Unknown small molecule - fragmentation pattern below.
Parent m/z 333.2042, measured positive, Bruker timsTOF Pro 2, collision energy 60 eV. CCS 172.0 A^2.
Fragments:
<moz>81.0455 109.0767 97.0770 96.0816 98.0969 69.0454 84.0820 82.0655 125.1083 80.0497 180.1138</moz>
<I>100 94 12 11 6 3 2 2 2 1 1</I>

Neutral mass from [M+H]+: 333.2042 - 1.0073 = 332.1969 Da.
Formula: C16H24N6O2, +2.6 ppm, RDBE 8 (one of 28 candidates at 10 ppm).
How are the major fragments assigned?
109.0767 C6H9N2+, loss of C10H16N4O2
98.0969 C6H12N+, loss of C10H13N5O2
97.0770 C5H9N2+, loss of C11H16N4O2
96.0816 C6H10N+, loss of C10H15N5O2
81.0455 C4H5N2+, loss of C12H20N4O2
Fragments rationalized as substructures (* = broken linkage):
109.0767 *Cc1cncn1CC
97.0770 *c1cncn1CC
In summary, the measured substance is CCn1cncc1CNC1CCCCN(Cc2nc(C)no2)C1=O, of composition C16H24N6O2.
